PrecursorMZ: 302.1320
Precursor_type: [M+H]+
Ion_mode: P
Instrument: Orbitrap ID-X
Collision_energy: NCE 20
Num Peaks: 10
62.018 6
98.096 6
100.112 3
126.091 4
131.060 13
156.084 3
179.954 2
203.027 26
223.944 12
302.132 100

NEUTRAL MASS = 301.1249
FORMULA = C16H19N3OS
FRAGMENTS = 203.027 C10H7N2OS+, 131.060 C8H7N2+, 98.096 C6H12N+
SMILES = O=C(CSc1ncnc2ccccc12)N1CCCCCC1
